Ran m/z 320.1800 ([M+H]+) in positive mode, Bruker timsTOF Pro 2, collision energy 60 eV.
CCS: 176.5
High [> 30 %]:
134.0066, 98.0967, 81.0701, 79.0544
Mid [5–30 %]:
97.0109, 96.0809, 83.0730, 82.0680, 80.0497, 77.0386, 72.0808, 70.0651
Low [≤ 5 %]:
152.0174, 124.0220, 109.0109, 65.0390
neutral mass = 319.1718
precursor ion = C17H26N3OS+
fragments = 134.0066 C7H4NS+; 98.0967 C6H12N+; 96.0809 C6H10N+; 83.0730 C5H9N+; 81.0701 C6H9+; 79.0544 C6H7+; 77.0386 C6H5+; 72.0808 C4H10N+
diagnostic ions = 70.0651 = pyrrolinium (proline/pyrrolidine immonium)
formula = C17H25N3OS
rdbe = 7
groups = tertiary amine, urea, pyrrolidine, thiophene
smiles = C(NC(=O)N1CCCC12CC2)C(c1ccsc1)N1CCCC1
